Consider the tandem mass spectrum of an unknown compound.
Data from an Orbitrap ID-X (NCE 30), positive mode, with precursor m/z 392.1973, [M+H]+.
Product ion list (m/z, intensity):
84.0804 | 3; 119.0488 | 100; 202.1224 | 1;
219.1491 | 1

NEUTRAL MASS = 391.1896
PRECURSOR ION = C23H26N3O3+
FORMULA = C23H25N3O3
SMILES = Cc1ccc(C(=O)N2CCC(NC(=O)Cc3ccc4c(c3)NC(=O)C4)CC2)cc1
